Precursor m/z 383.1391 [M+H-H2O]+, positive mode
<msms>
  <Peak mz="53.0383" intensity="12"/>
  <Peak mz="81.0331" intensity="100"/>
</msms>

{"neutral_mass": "400.1423", "candidate_formulas": "C15H22FN6O4P (-0.1 ppm), C24H20N2O4 (+0.2 ppm), C15H30FN2O3PS2 (+1.1 ppm), C17H20N8O2S (-1.5 ppm), C17H26ClN4O3P (-1.8 ppm); 80 CHNOPSFCl formulas within 5 ppm", "formula": "C24H20N2O4", "precursor_ion": "C24H19N2O3+", "fragments": "81.0331 C5H5O+, 53.0383 C4H5+", "rdbe": "16", "smiles": "O=C(COc1ccc2ccccc2c1)Nc1ccccc1C(=O)NCc1ccco1", "instrument": "Orbitrap ID-X", "collision_energy": "60% (normalized)"}
